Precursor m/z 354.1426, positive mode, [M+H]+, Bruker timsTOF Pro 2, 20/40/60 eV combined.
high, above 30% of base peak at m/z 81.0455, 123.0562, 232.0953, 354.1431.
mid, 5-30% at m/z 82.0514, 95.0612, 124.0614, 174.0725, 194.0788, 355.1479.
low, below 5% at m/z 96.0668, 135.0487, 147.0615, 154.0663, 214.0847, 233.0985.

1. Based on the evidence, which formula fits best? C17H18F3N3O2
2. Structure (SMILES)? O=C(CCc1c[nH]cn1)N1CC(O)CC1c1ccccc1C(F)(F)F
3. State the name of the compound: 1-{4-hydroxy-2-[2-(trifluoromethyl)phenyl]pyrrolidin-1-yl}-3-(1H-imidazol-4-yl)propan-1-one
